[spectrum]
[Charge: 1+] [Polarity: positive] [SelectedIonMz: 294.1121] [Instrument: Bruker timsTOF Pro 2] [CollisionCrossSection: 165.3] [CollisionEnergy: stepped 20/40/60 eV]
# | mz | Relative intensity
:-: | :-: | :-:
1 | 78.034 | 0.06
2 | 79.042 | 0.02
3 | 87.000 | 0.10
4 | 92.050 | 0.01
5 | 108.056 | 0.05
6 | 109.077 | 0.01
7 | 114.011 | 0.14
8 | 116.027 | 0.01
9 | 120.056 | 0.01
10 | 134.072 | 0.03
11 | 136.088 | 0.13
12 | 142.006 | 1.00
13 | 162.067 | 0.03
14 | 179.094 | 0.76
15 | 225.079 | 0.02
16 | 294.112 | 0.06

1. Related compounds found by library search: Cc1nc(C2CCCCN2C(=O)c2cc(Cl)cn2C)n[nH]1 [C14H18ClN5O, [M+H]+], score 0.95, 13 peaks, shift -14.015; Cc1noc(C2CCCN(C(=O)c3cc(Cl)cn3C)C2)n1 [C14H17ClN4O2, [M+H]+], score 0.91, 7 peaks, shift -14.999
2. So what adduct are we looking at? [M+H]+
3. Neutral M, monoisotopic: 293.1043
4. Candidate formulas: C10H16F5NO3 (-0.7 ppm), C18H15NO3 (-1.3 ppm), C13H16ClN5O (+1.7 ppm); 35 CHNOPSFCl formulas within 10 ppm
5. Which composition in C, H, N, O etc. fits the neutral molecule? C13H16ClN5O
6. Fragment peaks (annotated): 142.006 C6H5ClNO+, 136.088 C7H10N3+, 134.072 C7H8N3+, 114.011 C5H5ClN+, 108.056 C5H6N3+, 78.034 C5H4N+
7. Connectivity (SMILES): Cn1cc(Cl)cc1C(=O)N1CCCCC1c1nc[nH]n1
